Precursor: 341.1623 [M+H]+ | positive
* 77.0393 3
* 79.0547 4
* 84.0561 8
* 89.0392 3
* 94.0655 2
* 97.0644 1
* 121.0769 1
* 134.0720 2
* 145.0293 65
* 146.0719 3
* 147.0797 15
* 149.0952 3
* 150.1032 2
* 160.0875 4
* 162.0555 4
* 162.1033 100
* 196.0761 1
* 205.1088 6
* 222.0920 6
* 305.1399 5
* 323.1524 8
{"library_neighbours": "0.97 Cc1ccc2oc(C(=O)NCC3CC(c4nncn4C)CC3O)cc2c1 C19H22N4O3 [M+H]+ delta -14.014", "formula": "C18H20N4O3", "fragments": "323.1524 C18H19N4O2+; 305.1399 C18H17N4O+; 222.0920 C15H12NO+; 205.1088 C10H13N4O+; 162.1033 C9H12N3+; 145.0293 C9H5O2+; 84.0561 C3H6N3+; 79.0547 C6H7+", "diagnostic_ions": "77.0393 = phenyl", "rdbe": "11", "groups": "amide; alcohol; benzene ring; furan", "smiles": "Cn1cnnc1C1CC(O)C(CNC(=O)c2cc3ccccc3o2)C1", "instrument": "Bruker timsTOF Pro 2", "collision_energy": "40 eV", "ccs": "183.7"}
